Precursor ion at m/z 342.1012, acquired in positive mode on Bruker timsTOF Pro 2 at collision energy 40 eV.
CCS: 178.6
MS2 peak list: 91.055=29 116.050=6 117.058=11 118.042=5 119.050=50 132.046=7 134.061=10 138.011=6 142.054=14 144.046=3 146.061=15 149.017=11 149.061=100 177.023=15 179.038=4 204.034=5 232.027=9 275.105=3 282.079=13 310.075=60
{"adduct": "[M+H]+", "precursor_ion": "C18H17ClN3O2+", "fragments": "310.075 C17H13ClN3O+; 177.023 C9H6ClN2+; 149.061 C9H9O2+; 119.050 C8H7O+; 91.055 C7H7+", "formula": "C18H16ClN3O2", "rdbe": "12", "groups": "amide; methoxy; benzene ring; pyrazole; aryl chloride", "smiles": "COCc1ccccc1C(=O)Nc1ccn(-c2ccccc2Cl)n1"}
